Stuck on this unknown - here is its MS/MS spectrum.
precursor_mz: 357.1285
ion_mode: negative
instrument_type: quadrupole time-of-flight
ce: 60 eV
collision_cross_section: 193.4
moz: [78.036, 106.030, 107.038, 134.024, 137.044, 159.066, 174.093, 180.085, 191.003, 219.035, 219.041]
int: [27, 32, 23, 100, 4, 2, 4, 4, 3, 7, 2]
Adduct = [M-H]-
Neutral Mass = 358.1351
Precursor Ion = C19H21N2O3S-
Fragments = 134.024 C7H4NO2-; 106.030 C6H4NO-; 78.036 C5H4N-
Formula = C19H22N2O3S
Rdbe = 10
Groups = amide, methoxy, benzene ring, thiophene
Smiles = COc1ccc(NC(=O)CN(C)C(=O)c2csc3c2CCCC3)cc1
